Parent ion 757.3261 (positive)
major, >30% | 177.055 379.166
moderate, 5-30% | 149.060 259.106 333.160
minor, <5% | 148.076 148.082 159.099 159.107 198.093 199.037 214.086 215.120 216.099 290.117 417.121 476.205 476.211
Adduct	[2M+H]+
Formula	C22H22N2O4
Smiles	c1cc(C(NC(=O)Cc2c[nH]c3c(CC)cccc23)C(=O)O)cc2c1OCC2
Instrument	Bruker timsTOF Pro 2
Collision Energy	20/40/60 eV combined
Ccs	263.6
